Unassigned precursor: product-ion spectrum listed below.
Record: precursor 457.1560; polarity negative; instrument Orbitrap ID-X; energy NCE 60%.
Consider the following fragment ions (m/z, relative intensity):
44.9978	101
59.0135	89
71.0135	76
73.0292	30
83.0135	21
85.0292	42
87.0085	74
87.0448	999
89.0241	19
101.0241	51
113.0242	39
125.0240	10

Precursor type [M+HCOO]-; M(neutral) = 457.1560 - 44.9982 = 412.1578 Da.
We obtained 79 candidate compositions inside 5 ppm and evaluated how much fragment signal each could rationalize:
C14H24N10OS2 +0.5 ppm, 100%
C29H20N2O +0.6 ppm, 100%
C16H28O12 -0.7 ppm, 100%
C21H21F5N2O +1.0 ppm, 100%
C22H30Cl2O3 +1.4 ppm, 100%
Tie-break: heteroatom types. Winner C16H28O12 (-0.7 ppm, RDBE 3); runner-up C29H20N2O needs more element kinds.
Product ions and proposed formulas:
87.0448 C4H7O2-, loss of C13H22O12
87.0085 C3H3O3-, loss of C14H26O11
71.0135 C3H3O2-, loss of C14H26O12
59.0135 C2H3O2-, loss of C15H26O12; acetate or sugar cross-ring ion
44.9978 CHO2-, loss of C16H28O12
Fragment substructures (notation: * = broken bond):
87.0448 *OC(=O)C(C)C
These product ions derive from CC(C)C(=O)OC1C(O)C(CO)OC(OC2OC(CO)C(O)C(O)C2O)C1O, molecular formula C16H28O12.
